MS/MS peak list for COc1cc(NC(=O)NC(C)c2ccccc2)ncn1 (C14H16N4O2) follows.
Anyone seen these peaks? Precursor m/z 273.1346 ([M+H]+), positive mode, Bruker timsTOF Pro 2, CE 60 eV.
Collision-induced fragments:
# >30%
105.0702 [C8H9+] 77.0389 [C6H5+] 103.0546 [C8H7+] 79.0544 [C6H7+]
# 5-30%
85.0397 [C3H5N2O+] 111.0193
# <5%
68.0128 [C3H2NO+] 152.0458 [C6H6N3O2+]
